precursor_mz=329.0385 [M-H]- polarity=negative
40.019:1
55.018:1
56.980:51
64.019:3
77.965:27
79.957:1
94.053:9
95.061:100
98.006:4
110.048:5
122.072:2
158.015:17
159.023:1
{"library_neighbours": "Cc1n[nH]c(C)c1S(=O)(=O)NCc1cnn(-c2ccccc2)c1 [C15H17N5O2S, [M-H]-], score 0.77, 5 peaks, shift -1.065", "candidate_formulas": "C11H14N4O4S2 (+0.4 ppm), C9H13F6O4P (+0.6 ppm), C11H11F5N2O2S (-1.1 ppm), C12H7FN8OS (+3.1 ppm); 53 CHNOPSFCl formulas within 5 ppm", "formula": "C11H14N4O4S2", "smiles": "O=S(=O)(NCCc1nc(C(=O)O)cs1)c1c(C)n[nH]c1C", "instrument": "Orbitrap ID-X", "collision_energy": "60% (normalized)"}
